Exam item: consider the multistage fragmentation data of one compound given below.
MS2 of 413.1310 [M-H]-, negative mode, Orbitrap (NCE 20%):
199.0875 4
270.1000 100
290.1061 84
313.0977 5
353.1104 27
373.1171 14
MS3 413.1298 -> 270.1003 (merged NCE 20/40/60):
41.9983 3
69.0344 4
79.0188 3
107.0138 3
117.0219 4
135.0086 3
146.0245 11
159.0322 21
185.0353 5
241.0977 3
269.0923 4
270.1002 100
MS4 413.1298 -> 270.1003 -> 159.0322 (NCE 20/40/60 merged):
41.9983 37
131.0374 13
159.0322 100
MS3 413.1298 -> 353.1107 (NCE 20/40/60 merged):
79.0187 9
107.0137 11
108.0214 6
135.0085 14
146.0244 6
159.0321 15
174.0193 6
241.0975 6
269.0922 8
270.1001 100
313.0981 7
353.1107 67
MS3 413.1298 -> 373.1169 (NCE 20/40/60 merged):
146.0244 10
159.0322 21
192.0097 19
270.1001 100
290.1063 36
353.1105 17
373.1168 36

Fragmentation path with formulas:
C17H19F6N2O3- -(F3H3)-> C17H16F3N2O3-
C17H19F6N2O3- -(F2H2)-> C17H17F4N2O3-
Formula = C17H20F6N2O3
Name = flecainide
Smiles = C(Oc1ccc(OCC(F)(F)F)c(C(=O)NCC2CCCCN2)c1)C(F)(F)F
